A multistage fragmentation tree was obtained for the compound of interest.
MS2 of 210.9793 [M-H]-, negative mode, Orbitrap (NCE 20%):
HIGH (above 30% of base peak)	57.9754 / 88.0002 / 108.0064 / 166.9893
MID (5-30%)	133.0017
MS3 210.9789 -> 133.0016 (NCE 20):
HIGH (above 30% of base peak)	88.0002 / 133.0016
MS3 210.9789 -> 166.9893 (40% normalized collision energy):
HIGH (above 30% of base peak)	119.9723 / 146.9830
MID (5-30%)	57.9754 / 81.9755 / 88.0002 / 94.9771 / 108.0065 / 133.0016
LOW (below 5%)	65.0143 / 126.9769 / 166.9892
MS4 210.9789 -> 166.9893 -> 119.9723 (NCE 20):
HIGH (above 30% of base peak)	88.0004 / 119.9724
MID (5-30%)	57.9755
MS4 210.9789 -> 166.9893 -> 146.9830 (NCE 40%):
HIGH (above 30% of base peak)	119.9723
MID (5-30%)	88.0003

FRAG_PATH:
C5H2F3N2O2S- -(CO2)-> C4H2F3N2S- -(CH2FN)-> C3F2NS-
C5H2F3N2O2S- -(CO2)-> C4H2F3N2S- -(FH)-> C4HF2N2S-
Question: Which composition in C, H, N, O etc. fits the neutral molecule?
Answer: C5H3F3N2O2S
Question: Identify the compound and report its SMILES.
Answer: Nc1nc(C(=O)O)c(C(F)(F)F)s1
